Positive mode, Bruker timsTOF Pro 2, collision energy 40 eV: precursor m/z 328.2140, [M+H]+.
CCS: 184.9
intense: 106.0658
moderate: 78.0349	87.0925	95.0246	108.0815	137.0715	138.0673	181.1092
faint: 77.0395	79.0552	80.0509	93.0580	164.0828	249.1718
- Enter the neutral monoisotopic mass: 327.2059
- Annotated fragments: 181.1092 C8H13N4O+, 138.0673 C6H8N3O+, 137.0715 C7H9N2O+, 108.0815 C7H10N+, 106.0658 C7H8N+, 95.0246 C4H3N2O+, 87.0925 C4H11N2+, 78.0349 C5H4N+
- Fragment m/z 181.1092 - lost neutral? C10H13N
- Best-fit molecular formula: C18H25N5O
- What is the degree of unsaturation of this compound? 9
- Enter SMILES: CC(C)n1nccc1C(=O)N1CCN(C(C)c2cccnc2)CC1
